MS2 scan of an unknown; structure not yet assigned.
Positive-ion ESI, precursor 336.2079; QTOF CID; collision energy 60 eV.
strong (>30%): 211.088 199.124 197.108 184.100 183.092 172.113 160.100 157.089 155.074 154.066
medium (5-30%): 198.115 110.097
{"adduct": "[M+H]+", "neutral_mass": "335.1998", "precursor_ion": "C21H26N3O+", "fragments": "183.092 C12H11N2+, 155.074 C11H9N+, 154.066 C11H8N+", "formula": "C21H25N3O", "rdbe": "11", "groups": "amide, aniline nitrogen, benzene ring, pyridine, piperidine", "smiles": "c1cc(-c2cncc(C(=O)N3CCCC4(CC4)C3)c2)ccc1N(C)C"}
